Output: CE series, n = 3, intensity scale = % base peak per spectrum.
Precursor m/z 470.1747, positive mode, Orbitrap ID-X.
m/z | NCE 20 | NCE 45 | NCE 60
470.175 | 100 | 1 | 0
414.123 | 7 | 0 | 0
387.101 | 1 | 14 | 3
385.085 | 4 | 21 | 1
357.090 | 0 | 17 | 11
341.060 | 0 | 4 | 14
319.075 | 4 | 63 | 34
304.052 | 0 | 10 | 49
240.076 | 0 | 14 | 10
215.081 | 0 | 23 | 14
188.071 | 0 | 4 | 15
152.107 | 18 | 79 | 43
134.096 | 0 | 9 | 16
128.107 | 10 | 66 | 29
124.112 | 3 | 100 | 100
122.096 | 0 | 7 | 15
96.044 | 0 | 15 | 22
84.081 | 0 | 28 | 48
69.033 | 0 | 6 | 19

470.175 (C24H26ClFN5O2+) is most intense at low collision energy but is overtaken by 124.112 (C8H14N+) at high collision energy.
adduct: [M+H]+
formula: C24H25ClFN5O2
smiles: COc1cc2ncnc(Nc3ccc(F)c(Cl)c3)c2cc1NC(=O)C=CCN1CCCCC1
name: Dacomitinib
